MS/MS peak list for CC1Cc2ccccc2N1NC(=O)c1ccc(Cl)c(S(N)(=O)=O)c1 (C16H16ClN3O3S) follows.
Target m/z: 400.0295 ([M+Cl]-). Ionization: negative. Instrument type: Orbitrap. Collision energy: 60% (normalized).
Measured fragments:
41.9982 18 CNO-
63.9621 5 O2S-
77.9652 24 NO2S-
78.9730 11 HNO2S-
79.9809 13 H2NO2S-
89.0268 3 C6H3N-
105.0217 18
120.0326 4
120.9927 3
125.0035 4
126.0112 10 C6H5ClN-
131.0247 5 C7H3N2O-
132.0325 22
148.0275 6
151.0065 3 C7H4ClN2-
152.9884 3
178.9915 4 C7H3N2O2S-
188.9650 100
189.9729 6 C6H5ClNO2S-
214.9681 14 C7H4ClN2O2S-
